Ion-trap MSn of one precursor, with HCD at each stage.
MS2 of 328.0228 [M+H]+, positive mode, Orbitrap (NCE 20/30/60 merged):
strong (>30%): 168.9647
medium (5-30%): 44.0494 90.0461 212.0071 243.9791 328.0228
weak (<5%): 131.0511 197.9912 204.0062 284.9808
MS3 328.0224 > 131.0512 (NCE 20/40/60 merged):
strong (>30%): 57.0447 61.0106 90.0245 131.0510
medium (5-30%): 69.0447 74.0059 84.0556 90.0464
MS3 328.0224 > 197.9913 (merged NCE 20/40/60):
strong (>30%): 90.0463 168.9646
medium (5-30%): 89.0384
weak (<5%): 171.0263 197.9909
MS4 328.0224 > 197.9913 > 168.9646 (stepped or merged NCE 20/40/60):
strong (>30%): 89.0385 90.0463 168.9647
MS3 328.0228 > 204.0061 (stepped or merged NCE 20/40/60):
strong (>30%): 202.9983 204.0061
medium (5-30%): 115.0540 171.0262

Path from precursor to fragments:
C11H15BrN5S+ -(C3H6N4S)-> C8H9BrN+ -(CH3N)-> C7H6Br+
- What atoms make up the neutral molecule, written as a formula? C11H14BrN5S
- Identify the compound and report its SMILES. Cn1nnnc1SCCNCc1ccc(Br)cc1
